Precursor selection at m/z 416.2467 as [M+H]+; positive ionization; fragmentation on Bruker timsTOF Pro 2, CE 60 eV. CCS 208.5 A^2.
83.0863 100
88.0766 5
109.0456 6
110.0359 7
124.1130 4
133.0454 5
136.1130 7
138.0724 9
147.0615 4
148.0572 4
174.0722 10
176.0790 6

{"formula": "C22H30FN5O2", "fragments": "174.0722 C11H9FN+, 138.0724 C8H9FN+, 133.0454 C9H6F+, 109.0456 C7H6F+, 83.0863 C6H11+", "diagnostic_ions": "109.0456 = fluorobenzyl", "smiles": "c1(C(=O)NCC(c2cccc(F)c2)N2CCOCC2)nnn(CC2CCCC2)c1C", "name": "1-(cyclopentylmethyl)-N-[2-(3-fluorophenyl)-2-(morpholin-4-yl)ethyl]-5-methyl-1H-1,2,3-triazole-4-carboxamide"}
